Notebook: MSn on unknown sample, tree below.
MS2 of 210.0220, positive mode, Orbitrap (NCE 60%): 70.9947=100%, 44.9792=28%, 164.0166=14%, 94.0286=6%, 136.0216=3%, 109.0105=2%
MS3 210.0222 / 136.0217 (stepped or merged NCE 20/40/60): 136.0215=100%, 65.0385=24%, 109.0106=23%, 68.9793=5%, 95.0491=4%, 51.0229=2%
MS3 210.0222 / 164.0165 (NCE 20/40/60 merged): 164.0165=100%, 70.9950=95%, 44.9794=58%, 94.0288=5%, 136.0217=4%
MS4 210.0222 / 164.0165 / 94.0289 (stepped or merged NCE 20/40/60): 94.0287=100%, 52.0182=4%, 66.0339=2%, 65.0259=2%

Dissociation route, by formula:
C9H8NO3S+, minus C2H2O3 gives C7H6NS+
C9H8NO3S+, minus CH2O2 gives C8H6NOS+
{"adduct": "[M+H]+", "formula": "C9H7NO3S", "smiles": "O=C(O)Cc1csc(-c2ccco2)n1", "name": "[2-(2-furyl)-1,3-thiazol-4-yl]acetic acid"}
